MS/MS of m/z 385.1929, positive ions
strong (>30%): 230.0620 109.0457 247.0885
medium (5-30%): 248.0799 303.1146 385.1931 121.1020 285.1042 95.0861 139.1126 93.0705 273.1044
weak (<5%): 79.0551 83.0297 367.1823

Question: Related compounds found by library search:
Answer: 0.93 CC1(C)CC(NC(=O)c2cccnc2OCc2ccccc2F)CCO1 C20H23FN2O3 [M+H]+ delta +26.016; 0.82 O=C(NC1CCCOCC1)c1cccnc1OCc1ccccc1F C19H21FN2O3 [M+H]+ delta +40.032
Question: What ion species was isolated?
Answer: [M+H]+
Question: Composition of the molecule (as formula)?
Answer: C22H25FN2O3
Question: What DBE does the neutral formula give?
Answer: 11
Question: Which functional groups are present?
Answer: amide, benzene ring, pyridine, aryl fluoride
Question: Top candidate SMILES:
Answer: O=C(NC1CCOC2(CCCC2)C1)c1cccnc1OCc1ccccc1F
Question: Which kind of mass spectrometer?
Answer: Bruker timsTOF Pro 2
Question: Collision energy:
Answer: stepped 20/40/60 eV
Question: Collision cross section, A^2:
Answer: 189.3
